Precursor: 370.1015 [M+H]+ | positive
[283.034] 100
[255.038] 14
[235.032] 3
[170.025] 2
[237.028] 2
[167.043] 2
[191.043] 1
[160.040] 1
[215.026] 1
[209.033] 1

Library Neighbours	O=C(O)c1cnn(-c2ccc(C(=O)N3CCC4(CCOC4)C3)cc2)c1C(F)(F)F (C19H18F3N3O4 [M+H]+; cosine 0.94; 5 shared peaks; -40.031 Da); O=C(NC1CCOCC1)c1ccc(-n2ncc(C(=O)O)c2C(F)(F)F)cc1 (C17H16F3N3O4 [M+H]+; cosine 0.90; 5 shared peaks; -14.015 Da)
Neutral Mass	369.0936
Formula	C16H14F3N3O4
Smiles	FC(F)(F)c1c(C(=O)O)cnn1-c1ccc(C(=O)N2CCOCC2)cc1
Instrument	Bruker timsTOF Pro 2
Collision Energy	40 eV
Ccs	184.7
